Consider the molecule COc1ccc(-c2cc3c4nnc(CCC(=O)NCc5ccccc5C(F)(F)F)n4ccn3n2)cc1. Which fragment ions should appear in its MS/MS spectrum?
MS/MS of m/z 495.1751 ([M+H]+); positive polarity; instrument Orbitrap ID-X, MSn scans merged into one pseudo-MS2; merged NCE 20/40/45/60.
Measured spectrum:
30-100%	278.1038; 320.1144; 495.1748
5-30%	83.0291; 105.0697; 109.0447; 117.0446; 137.0395; 159.0415; 195.0665; 206.0713; 207.0791; 223.0615; 263.0802
0-5%	51.0229; 77.0384; 90.0337; 235.0741; 235.0853; 292.1198
